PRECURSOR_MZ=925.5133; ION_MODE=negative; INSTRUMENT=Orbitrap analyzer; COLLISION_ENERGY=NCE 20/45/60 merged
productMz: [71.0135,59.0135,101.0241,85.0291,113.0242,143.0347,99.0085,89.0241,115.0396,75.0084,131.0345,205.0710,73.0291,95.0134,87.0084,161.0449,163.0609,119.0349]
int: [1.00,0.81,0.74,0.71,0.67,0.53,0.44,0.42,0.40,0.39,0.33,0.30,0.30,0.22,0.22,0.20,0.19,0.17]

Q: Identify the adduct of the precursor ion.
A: [M-H]-
Q: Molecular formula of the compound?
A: C48H78O17
Q: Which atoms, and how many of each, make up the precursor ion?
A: C48H77O17-
Q: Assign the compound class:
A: Terpene glycosides
Q: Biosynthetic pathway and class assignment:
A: Terpenoids / Triterpenoids / Oleanane triterpenoids
Q: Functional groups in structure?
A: carboxylic acid; alcohol; glycoside
Q: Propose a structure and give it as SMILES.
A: CC1OC(OC2C(OC3C(OC4CCC5(C)C(CCC6(C)C5CC=C5C7CC(C)(C)CC(O)C7(C)CCC56C)C4(C)C)OC(C(=O)O)C(O)C3O)OC(CO)C(O)C2O)C(O)C(O)C1O
Q: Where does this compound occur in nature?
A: Pueraria montana, Abrus precatorius
